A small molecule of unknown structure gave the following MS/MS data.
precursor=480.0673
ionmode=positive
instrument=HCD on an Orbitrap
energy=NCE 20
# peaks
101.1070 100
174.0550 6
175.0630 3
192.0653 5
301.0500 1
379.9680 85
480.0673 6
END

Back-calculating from [M+H]+, 480.0673 - 1.0073 yields a neutral mass of 479.0600 Da.
The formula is C21H23BrClN3O3 (-2.3 ppm, RDBE 11).
Fragment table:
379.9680 C16H12BrClNO3+, loss of C5H12N2
192.0653 C10H10NO3+, loss of C11H14BrClN2
174.0550 C10H8NO2+, loss of C11H16BrClN2O
101.1070 C5H13N2+, loss of C16H11BrClNO3
Matched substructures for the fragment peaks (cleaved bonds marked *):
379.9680 *C(=O)c1ccccc1NC(=O)C(C)Oc1ccc(Cl)cc1Br
192.0653 *OC(C)C(=O)Nc1ccccc1C(*)=O
174.0550 *C(=O)c1ccccc1NC(=O)C(*)C
101.1070 *N1CCN(C)CC1
Confirmed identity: 2-(2-bromo-4-chlorophenoxy)-N-{2-[(4-methyl-1-piperazinyl)carbonyl]phenyl}propanamide, C21H23BrClN3O3, C1CN(C(=O)c2ccccc2NC(=O)C(C)Oc2ccc(Cl)cc2Br)CCN1C
